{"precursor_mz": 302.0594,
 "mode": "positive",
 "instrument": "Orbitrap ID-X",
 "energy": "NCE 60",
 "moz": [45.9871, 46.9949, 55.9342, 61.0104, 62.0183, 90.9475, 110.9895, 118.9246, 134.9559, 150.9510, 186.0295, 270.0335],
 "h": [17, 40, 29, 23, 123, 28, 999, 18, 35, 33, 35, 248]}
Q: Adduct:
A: [M+H]+
Q: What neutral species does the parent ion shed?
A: CH4O (methanol) to 270.0335
Q: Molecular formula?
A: C14H11N3O3S
Q: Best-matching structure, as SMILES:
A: COC(=O)Nc1nc2ccc(C(=O)c3cccs3)cc2[nH]1
Q: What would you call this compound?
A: nocodazole
